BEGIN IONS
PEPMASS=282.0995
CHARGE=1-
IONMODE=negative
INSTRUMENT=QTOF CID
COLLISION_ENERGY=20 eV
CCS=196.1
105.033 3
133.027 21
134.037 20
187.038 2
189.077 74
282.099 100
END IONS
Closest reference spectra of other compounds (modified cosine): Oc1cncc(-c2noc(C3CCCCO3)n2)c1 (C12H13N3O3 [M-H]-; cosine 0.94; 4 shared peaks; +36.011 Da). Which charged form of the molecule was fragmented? [M-H]-. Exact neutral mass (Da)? 283.1069. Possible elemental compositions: C14H13N5O2 (-0.5 ppm), C9H16F3N5S (-3.8 ppm), C11H14FN5O3 (-4.6 ppm), C8H18ClN5O4 (+7.2 ppm); 20 CHNOPSFCl formulas within 10 ppm. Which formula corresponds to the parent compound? C14H13N5O2. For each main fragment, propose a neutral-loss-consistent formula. 189.077 C9H9N4O-; 134.037 C6H4N3O-. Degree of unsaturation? 11. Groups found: pyridine, pyrazole. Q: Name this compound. rac-5-{5-[(1R,2R)-2-(1-methyl-1H-pyrazol-4-yl)cyclopropyl]-1,2,4-oxadiazol-3-yl}pyridin-3-ol. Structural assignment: Cn1cc(C2CC2c2nc(-c3cncc(O)c3)no2)cn1.
